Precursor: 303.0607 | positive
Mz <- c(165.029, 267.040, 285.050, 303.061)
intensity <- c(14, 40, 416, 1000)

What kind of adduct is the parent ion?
[M+H]+
Monoisotopic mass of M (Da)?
302.0539
Which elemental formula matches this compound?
C14H10N2O6
Which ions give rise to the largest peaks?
285.050 C14H9N2O5+, 267.040 C14H7N2O4+
Q: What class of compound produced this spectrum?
Organoheterocyclic compounds / Azobenzenes
Functional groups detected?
carboxylic acid; phenol; benzene ring
Name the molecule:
Olsalazine
Structure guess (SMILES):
O=C(O)c1cc(N=Nc2ccc(O)c(C(=O)O)c2)ccc1O
Instrument:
Orbitrap ID-X
Which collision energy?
NCE 20%
